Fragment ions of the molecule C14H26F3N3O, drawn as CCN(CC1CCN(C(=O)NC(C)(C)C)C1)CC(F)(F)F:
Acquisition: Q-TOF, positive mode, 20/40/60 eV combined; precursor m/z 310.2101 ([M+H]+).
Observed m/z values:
(140.0690 100) C5H9F3N+
(211.1422 88) C9H18F3N2+
(254.1479 79) C10H19F3N3O+
(237.1213 75) C10H16F3N2O+
(84.0812 47) C5H10N+
(112.0376 29) C3H5F3N+
(310.2102 25) C14H27F3N3O+
(92.0313 13) C3H4F2N+
